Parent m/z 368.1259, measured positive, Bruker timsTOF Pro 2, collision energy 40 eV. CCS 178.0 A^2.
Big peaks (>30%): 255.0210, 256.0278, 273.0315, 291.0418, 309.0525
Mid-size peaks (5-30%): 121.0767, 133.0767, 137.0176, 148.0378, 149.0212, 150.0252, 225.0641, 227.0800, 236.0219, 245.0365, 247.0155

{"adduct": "[M+H]+", "formula": "C14H20F3N3O3S", "precursor_ion": "C14H21F3N3O3S+", "rdbe": "5", "name": "2-[4-hydroxy-4-(trifluoromethyl)piperidin-1-yl]-N-(propan-2-yl)pyridine-3-sulfonamide", "smiles": "CC(C)NS(=O)(=O)c1cccnc1N1CCC(O)(C(F)(F)F)CC1"}
